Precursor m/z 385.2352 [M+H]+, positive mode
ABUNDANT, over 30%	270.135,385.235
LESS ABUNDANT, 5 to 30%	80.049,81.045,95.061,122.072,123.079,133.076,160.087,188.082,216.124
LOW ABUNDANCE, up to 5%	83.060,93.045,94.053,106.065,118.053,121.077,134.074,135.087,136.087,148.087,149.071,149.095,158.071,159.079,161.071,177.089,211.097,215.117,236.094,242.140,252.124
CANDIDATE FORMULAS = C20H28N6O2 (+1.4 ppm), C18H38FO3PS (+4.1 ppm), C12H33ClN10S (-5.1 ppm), C17H29F5N4 (-8.6 ppm); 52 CHNOPSFCl formulas within 10 ppm
FORMULA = C20H28N6O2
GROUPS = amide; tertiary amine; morpholine; pyrrolidine; pyrazole; pyrimidine
SMILES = Cn1cc(C2CN(Cc3ncccn3)CC2C(=O)N2CCOCC2(C)C)cn1
INSTRUMENT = Bruker timsTOF Pro 2
COLLISION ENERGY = 20/40/60 eV combined
CCS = 196.9
